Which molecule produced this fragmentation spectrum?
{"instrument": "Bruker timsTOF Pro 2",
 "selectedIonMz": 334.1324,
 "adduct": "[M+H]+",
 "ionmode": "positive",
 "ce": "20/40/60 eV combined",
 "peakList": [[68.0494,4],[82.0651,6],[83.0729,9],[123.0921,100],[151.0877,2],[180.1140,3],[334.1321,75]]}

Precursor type [M+H]+; M(neutral) = 334.1324 - 1.0073 = 333.1251 Da.
Taking C17H20ClN3O2 from the 59 candidates at 10 ppm (+2.2 ppm error, RDBE 9).
Peak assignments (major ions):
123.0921 C7H11N2+, loss of C10H10ClNO2
83.0729 C5H9N+, loss of C12H12ClN2O2
82.0651 C5H8N+, loss of C12H13ClN2O2
68.0494 C4H6N+, loss of C13H15ClN2O2
Give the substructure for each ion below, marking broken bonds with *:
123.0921 *C(C)c1c(C)n[nH]c1C
Structure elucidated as Cc1n[nH]c(C)c1C(C)C(=O)N1CC(Oc2ccccc2Cl)C1; its formula is C17H20ClN3O2.
